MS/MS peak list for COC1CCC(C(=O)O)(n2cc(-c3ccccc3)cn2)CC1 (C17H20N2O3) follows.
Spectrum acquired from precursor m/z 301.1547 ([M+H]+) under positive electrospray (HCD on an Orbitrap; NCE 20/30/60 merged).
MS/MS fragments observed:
S [over 30%]: [79.0540 [C6H7+]; 118.0648; 125.0594 [C7H9O2+]; 145.0758 [C9H9N2+]; 223.1231 [C15H15N2+]; 269.1284 [C16H17N2O2+]]
M [5 to 30%]: [255.1491 [C16H19N2O+]; 301.1546 [C17H21N2O3+]]
